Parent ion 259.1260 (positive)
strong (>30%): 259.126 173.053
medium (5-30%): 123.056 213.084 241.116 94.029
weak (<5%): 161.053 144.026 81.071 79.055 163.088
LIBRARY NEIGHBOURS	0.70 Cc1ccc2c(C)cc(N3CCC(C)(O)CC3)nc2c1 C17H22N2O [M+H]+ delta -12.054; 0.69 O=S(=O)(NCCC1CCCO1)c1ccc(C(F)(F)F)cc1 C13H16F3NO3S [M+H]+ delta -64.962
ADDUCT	[M+H]+
CANDIDATE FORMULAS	C14H20ClFO (+0.2 ppm), C15H18N2S (-1.3 ppm), C12H16F2N2O2 (+2.9 ppm); 14 CHNOPSFCl formulas within 10 ppm
FORMULA	C12H16F2N2O2
FRAGMENTS	241.116 C12H15F2N2O+, 213.084 C10H11F2N2O+, 173.053 C7H7F2N2O+, 161.053 C6H7F2N2O+, 144.026 C6H4F2NO+
SMILES	OCCC1CCCN1c1ccc(OC(F)F)cn1
INSTRUMENT	Bruker timsTOF Pro 2
COLLISION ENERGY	20/40/60 eV combined
CCS	152.8
